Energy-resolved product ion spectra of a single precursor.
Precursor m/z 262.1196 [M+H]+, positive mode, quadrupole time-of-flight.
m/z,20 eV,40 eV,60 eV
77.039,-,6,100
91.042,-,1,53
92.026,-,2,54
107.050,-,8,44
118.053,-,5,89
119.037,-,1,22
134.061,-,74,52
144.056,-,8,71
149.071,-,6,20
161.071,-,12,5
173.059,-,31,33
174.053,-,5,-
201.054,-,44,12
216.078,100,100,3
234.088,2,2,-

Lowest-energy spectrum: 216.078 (C11H10N3O2+) on top. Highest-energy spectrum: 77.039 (C6H5+) on top.
1. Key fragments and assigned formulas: 216.078 C11H10N3O2+; 144.056 C8H6N3+; 107.050 C7H7O+; 92.026 C4H2N3+; 77.039 C6H5+
2. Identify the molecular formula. C13H15N3O3
3. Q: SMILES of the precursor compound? CCOC(=O)c1ncn(-c2ccc(OC)cc2)c1N
